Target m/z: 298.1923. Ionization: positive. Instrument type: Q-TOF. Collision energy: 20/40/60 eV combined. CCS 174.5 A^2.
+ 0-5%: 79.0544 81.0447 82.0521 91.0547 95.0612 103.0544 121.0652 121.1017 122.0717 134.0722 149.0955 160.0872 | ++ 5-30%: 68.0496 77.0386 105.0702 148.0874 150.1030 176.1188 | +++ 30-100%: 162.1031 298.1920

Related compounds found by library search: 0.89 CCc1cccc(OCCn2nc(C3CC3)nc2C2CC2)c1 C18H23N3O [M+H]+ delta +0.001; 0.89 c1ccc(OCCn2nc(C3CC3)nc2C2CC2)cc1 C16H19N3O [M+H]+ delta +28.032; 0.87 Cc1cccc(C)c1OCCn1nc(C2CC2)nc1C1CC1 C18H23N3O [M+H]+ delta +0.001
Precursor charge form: [M+H]+
Composition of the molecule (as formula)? C18H23N3O
Main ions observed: 176.1188 C10H14N3+, 162.1031 C9H12N3+, 150.1030 C8H12N3+
Which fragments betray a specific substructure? 77.0386 = phenyl
Give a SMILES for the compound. Cc1ccc(C)c(OCCn2nc(C3CC3)nc2C2CC2)c1
